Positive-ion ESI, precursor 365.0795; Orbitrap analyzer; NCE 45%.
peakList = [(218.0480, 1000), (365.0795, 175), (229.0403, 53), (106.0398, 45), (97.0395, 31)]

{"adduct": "[M+H]+", "formula": "C19H13ClN4O2", "name": "3-{[2-(3-chlorophenyl)imidazo[1,2-a]pyrazin-3-yl]amino}benzoic acid", "smiles": "O=C(O)c1cccc(Nc2c(-c3cccc(Cl)c3)nc3cnccn23)c1"}
